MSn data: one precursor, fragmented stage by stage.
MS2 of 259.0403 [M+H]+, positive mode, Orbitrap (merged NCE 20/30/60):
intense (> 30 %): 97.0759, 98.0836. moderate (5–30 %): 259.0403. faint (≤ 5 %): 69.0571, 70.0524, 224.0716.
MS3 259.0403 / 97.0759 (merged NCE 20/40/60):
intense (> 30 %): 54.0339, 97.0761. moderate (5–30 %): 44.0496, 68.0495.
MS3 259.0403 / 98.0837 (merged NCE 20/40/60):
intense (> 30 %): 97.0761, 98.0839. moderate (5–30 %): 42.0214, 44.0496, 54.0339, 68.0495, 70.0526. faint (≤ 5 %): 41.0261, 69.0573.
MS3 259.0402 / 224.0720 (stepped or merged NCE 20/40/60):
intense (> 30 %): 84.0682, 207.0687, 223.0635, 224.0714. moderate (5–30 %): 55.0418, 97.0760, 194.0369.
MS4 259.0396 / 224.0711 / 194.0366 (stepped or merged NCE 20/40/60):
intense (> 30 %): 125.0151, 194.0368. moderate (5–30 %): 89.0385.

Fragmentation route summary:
C11H13Cl2N2O+, minus C6H4Cl2O gives C5H9N2+
C11H13Cl2N2O+, minus C6H3Cl2O gives C5H10N2+
C11H13Cl2N2O+, minus Cl gives C11H13ClN2O+, minus CH4N gives C10H9ClNO+
Which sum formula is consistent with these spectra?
C11H12Cl2N2O
Which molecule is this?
Lofexidine
Give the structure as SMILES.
CC(Oc1c(Cl)cccc1Cl)C1=NCCN1
